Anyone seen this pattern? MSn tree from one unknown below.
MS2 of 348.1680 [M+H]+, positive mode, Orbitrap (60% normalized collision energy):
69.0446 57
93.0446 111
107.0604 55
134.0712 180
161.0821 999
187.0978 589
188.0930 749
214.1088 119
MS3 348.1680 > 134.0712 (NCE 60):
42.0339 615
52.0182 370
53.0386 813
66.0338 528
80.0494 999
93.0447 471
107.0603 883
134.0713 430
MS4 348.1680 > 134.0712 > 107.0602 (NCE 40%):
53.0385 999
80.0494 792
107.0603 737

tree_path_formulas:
C17H18N9+ -(C10H10N6)-> C7H8N3+ -(CHN)-> C6H7N2+
1. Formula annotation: C17H17N9
2. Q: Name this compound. 4-(1H-pyrazol-1-yl)-6-(4-{pyrazolo[1,5-a]pyrazin-4-yl}piperazin-1-yl)pyrimidine
3. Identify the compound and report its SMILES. c1cnn(-c2cc(N3CCN(c4nccn5nccc45)CC3)ncn2)c1
